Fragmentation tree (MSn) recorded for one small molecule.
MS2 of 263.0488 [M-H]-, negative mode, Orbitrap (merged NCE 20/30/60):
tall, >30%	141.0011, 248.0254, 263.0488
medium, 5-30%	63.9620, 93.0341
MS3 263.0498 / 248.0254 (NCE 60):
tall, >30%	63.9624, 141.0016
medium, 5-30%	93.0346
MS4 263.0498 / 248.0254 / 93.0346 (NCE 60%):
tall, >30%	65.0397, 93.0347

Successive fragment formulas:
C12H11N2O3S-, minus CH3 gives C11H8N2O3S-, minus C5H3N2O2S gives C6H5O-
FORMULA	C12H12N2O3S
SMILES	COc1ccc(NS(=O)(=O)c2ccccc2)cn1
